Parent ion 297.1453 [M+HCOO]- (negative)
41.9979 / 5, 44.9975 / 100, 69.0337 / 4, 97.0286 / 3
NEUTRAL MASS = 252.1474
CANDIDATE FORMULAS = C11H22F2N2S (-0.3 ppm), C13H20N2O3 (-1.2 ppm), C8H21ClN6O (+2.2 ppm), C7H21N6O2P (+2.9 ppm)
FORMULA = C13H20N2O3
RDBE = 5
SMILES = Cc1noc(C)c1CC(=O)NC1(CO)CCCC1
INSTRUMENT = Orbitrap ID-X
COLLISION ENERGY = NCE 60
